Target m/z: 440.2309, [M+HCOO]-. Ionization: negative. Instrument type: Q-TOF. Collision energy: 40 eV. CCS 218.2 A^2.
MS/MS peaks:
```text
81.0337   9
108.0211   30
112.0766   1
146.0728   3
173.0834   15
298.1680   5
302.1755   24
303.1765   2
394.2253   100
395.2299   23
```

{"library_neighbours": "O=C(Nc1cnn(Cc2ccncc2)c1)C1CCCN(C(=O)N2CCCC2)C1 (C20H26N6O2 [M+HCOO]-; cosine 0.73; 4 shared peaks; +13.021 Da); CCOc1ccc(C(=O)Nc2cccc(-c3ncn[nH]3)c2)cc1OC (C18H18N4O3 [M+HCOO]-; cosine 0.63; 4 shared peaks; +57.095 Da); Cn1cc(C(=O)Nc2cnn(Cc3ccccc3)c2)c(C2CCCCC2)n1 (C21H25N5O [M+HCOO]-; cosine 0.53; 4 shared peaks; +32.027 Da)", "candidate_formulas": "C19H38FNO2S2 (-0.3 ppm), C22H29N5O2 (+1.4 ppm), C21H33NO6 (+4.8 ppm), C19H35F2NO3S (+5.4 ppm), C15H34FN7S2 (+6.5 ppm); 36 CHNOPSFCl formulas within 10 ppm", "formula": "C22H29N5O2", "precursor_ion": "C23H30N5O4-", "fragments": "394.2253 C22H28N5O2-, 173.0834 C9H9N4-, 108.0211 C4H2N3O-", "smiles": "O=C(Nc1cnn(Cc2ccccn2)c1)C1CCC(NC(=O)C2CCCC2)CC1", "name": "4-cyclopentaneamido-N-{1-[(pyridin-2-yl)methyl]-1H-pyrazol-4-yl}cyclohexane-1-carboxamide"}
